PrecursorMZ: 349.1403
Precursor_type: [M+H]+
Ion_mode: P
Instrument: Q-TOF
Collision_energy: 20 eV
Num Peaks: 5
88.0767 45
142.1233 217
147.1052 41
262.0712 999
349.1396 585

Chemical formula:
C15H22F2N2O3S
Neutral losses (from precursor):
C4H9NO (morpholine) to 262.0712
Substructure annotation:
sulfone; tertiary amine; aniline nitrogen; benzene ring; morpholine
Please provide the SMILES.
CC(C)(CNc1ccccc1S(=O)(=O)C(F)F)N1CCOCC1
Proposed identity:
2-difluoromethanesulfonyl-N-[2-methyl-2-(morpholin-4-yl)propyl]aniline
